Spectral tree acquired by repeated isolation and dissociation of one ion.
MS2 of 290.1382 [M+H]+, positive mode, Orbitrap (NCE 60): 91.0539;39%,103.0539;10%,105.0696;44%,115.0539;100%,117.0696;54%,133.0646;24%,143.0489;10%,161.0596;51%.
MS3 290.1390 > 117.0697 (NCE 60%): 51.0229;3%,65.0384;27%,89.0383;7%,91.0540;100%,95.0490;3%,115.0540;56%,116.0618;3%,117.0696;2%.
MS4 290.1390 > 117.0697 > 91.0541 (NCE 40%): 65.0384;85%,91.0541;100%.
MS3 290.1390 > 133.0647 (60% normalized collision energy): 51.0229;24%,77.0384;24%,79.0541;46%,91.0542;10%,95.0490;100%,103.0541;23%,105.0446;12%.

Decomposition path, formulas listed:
C16H20NO4+ -(C7H11NO4)-> C9H9+ -(C2H2)-> C7H7+
C16H20NO4+ -(C7H11NO3)-> C9H9O+
Formula	C16H19NO4
Smiles	C(=O)(O)C1CCCCN1C(=O)c1cccc2c1COCC2
